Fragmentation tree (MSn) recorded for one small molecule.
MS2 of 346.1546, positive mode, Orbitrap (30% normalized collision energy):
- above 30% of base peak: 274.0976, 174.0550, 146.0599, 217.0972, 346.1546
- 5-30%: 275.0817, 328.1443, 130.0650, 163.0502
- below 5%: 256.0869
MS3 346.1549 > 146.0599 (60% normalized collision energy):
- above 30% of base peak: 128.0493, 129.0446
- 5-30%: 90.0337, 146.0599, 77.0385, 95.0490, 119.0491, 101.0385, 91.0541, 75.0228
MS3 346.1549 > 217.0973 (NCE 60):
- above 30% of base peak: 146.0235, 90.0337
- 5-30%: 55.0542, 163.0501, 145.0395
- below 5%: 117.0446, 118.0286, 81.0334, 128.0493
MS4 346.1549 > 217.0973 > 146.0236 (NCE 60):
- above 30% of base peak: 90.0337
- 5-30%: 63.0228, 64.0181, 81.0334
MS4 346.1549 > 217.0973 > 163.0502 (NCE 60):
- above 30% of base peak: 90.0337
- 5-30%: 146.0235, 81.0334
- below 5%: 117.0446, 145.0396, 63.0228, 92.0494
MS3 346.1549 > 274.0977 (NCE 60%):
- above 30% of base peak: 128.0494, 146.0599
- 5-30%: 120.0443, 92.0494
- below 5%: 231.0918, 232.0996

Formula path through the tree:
C21H20N3O2+ -(C12H12N2O)-> C9H8NO+
C21H20N3O2+ -(C9H7N)-> C12H13N2O2+ -(C4H9N)-> C8H4NO2+
C21H20N3O2+ -(C9H7N)-> C12H13N2O2+ -(C4H6)-> C8H7N2O2+
C21H20N3O2+ -(C4H8O)-> C17H12N3O+
Precursor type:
[M+H]+
Identify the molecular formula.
C21H19N3O2
Q: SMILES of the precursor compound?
CCC1COC(c2ccccc2NC(=O)c2ccc3ccccc3n2)=N1
